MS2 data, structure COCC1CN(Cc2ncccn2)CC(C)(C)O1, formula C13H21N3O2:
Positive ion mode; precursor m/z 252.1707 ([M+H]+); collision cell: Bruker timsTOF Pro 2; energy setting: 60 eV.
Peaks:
Peak	m/z	Intensity %
1	78.0350	4
2	81.0456	10
3	84.0817	45
4	93.0455	33
5	94.0532	100
6	95.0615	12
7	98.0969	4
8	107.0611	5
9	108.0558	6
10	108.0807	3
11	119.0615	5
12	120.0561	6
13	121.0760	4
14	122.0725	14
15	131.0612	10
16	145.0766	3
Collision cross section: 157.2
